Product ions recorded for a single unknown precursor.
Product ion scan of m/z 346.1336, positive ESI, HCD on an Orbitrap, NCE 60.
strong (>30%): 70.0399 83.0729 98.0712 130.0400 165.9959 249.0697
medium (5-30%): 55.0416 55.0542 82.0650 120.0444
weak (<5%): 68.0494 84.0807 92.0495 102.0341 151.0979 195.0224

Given [M+H]+, one obtains M = 346.1336 - 1.0073 = 345.1263 Da.
Within 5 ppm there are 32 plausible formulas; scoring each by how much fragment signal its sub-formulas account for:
C16H19N5O2S +1.1 ppm, 100%
C13H20FN5O3S -2.2 ppm, 100%
C14H21FN3O4P +2.8 ppm, 99%
Tie-break: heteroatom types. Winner C16H19N5O2S (+1.1 ppm, RDBE 10); runner-up C13H20FN5O3S needs more element kinds.
How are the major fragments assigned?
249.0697 C12H13N2O2S+, loss of C4H7N3
165.9959 C7H4NO2S+, loss of C9H16N4
130.0400 C7H4N3+, loss of C9H16N2O2S
98.0712 C4H8N3+, loss of C12H12N2O2S
83.0729 C5H9N+, loss of C11H11N4O2S
82.0650 C5H8N+, loss of C11H12N4O2S
70.0399 C2H4N3+, loss of C14H16N2O2S
Identity: 3-{[2-(4-ethyl-4H-1,2,4-triazol-3-yl)piperidino]sulfonyl}benzonitrile, C16H19N5O2S, structure CCn1cnnc1C1CCCCN1S(=O)(=O)c1cccc(C#N)c1.
